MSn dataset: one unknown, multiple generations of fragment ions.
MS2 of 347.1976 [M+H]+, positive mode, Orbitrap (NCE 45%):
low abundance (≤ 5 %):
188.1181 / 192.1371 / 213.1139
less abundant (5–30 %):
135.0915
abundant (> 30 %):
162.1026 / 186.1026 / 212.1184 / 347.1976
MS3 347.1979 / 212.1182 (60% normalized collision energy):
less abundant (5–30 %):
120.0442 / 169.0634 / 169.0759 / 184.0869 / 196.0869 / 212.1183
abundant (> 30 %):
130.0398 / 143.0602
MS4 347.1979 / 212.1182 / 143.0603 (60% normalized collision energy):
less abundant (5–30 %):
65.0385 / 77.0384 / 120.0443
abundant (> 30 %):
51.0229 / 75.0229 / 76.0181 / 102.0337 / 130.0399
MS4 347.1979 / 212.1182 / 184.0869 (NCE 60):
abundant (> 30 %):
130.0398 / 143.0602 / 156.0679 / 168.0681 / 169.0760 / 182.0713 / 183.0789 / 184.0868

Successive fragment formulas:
C20H23N6+, minus C7H9N3 gives C13H14N3+, minus C4H7N gives C9H7N2+
C20H23N6+, minus C7H9N3 gives C13H14N3+, minus C2H4 gives C11H10N3+
FORMULA	C20H22N6
SMILES	Cc1nc2ccccc2nc1N1CCN(c2ncnc3c2CCC3)CC1
